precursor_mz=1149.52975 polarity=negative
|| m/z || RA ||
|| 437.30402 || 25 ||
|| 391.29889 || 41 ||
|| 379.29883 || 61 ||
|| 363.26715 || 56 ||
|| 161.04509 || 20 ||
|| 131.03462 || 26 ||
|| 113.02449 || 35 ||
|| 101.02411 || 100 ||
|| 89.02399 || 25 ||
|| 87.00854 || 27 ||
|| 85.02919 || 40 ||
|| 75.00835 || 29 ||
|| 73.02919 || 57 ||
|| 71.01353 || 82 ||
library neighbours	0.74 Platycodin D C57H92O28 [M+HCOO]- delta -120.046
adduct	[M-H]-
formula	C54H86O26
precursor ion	C54H85O26-
fragments	437.30402 C29H41O3-; 131.03462 C5H7O4-; 113.02449 C5H5O3-; 101.02411 C4H5O3-; 87.00854 C3H3O3-; 85.02919 C4H5O2-; 73.02919 C3H5O2-; 71.01353 C3H3O2-
rdbe	12
smiles	CC1OC(OC2C(CO)OC(OCC3OC(OC(=O)C45CCC6(C)C(=CCC7C8(C)CC(O)C(O)C(C)(C(=O)O)C8CCC76C)C4CC(C)(C)CC5O)C(OC4OC(CO)C(O)C(O)C4O)C(O)C3O)C(O)C2O)C(O)C(O)C1O
instrument	Orbitrap ID-X
collision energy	NCE 60%
